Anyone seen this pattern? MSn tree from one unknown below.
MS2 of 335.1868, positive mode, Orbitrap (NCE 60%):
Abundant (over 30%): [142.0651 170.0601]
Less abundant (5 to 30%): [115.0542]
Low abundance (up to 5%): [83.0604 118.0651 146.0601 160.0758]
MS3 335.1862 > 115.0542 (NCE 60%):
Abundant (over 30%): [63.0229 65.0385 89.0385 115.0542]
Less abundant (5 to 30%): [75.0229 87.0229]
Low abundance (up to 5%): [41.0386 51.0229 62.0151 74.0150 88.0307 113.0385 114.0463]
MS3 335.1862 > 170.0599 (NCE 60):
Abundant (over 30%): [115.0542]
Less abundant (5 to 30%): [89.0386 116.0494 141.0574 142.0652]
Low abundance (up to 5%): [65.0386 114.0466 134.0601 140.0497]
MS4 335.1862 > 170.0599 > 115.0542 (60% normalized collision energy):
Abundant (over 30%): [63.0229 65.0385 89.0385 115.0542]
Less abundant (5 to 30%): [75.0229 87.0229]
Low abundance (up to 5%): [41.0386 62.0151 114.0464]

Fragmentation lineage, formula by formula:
C20H23N4O+ -(C9H15N3)-> C11H8NO+ -(C2HNO)-> C9H7+
adduct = [M+H]+
formula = C20H22N4O
smiles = C1(c2cncn2C)CCN(C(=O)c2ccc(-n3cccc3)cc2)CC1
